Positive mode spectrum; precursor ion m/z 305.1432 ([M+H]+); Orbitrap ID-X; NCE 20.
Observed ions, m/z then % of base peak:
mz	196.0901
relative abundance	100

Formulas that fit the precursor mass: C9H19F3N4O4 (+0.3 ppm), C15H20N4OS (+0.5 ppm), C12H21FN4O2S (-3.3 ppm), C9H23Cl2FN6 (+4.6 ppm), C10H20F4N4S (+4.7 ppm); 17 CHNOPSFCl formulas within 5 ppm
Molecular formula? C15H20N4OS
Which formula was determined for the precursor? C15H21N4OS+
Q: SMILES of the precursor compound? Cc1cc(OCC2CCN(c3nnc(C)s3)CC2)ccn1
